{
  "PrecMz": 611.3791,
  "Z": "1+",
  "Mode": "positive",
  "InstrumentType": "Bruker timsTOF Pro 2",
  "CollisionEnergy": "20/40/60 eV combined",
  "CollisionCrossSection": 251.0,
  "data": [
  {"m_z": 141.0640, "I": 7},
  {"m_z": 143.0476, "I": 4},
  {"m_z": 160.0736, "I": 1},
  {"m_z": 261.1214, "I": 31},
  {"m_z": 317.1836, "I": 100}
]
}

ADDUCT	[2M+Na]+
NEUTRAL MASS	294.1943
FORMULA	C16H26N2O3
FRAGMENTS	317.1836 C16H26N2NaO3+; 261.1214 C12H18N2NaO3+; 143.0476 C8H8NaO+; 141.0640 C4H10N2NaO2+
GROUPS	alcohol; urea; benzene ring
SMILES	Cc1ccc(CNC(=O)NCCCO)c(OC(C)(C)C)c1
